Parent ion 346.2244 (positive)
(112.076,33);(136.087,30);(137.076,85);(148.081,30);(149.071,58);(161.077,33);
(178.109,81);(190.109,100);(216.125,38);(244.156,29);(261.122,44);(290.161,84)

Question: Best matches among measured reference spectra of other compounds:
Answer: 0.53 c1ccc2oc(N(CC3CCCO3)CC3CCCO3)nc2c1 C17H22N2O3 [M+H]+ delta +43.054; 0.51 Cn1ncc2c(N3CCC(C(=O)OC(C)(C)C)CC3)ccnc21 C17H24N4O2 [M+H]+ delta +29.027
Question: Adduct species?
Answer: [M+H]+
Question: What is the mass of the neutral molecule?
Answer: 345.2165
Question: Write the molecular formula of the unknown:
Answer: C18H27N5O2
Question: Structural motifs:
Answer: ester, piperidine, pyrimidine
Question: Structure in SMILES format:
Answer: CCCc1cc(N2CCC(C(=O)OC(C)(C)C)CC2)n2ncnc2n1
Question: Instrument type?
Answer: Bruker timsTOF Pro 2
Question: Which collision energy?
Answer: 60 eV
Question: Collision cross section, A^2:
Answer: 189.3
